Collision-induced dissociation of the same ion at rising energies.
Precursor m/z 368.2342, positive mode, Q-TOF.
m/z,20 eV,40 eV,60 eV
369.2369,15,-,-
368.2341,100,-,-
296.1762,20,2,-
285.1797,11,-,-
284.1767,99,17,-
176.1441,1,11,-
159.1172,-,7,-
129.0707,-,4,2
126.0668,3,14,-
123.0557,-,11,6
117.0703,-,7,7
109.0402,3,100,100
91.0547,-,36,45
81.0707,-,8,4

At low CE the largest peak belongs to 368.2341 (C22H30N3O2+); by high CE, 109.0402 (C5H5N2O+) is largest.
Which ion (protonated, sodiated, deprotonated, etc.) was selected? [M+H]+
What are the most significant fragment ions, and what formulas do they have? 296.1762 C18H22N3O+, 284.1767 C17H22N3O+, 176.1441 C12H18N+, 126.0668 C5H8N3O+, 123.0557 C6H7N2O+, 109.0402 C5H5N2O+, 91.0547 C7H7+
Best-fit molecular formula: C22H29N3O2
Predicted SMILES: Cc1cc(C(=O)NCC2CCCC2c2ccccc2)n(C2CCOCC2)n1
